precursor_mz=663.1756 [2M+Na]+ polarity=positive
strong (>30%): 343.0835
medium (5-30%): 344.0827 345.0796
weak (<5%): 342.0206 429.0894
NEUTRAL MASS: 320.0928
FORMULA: C16H17ClN2O3
INSTRUMENT: Bruker timsTOF Pro 2
COLLISION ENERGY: stepped 20/40/60 eV
CCS: 244.2
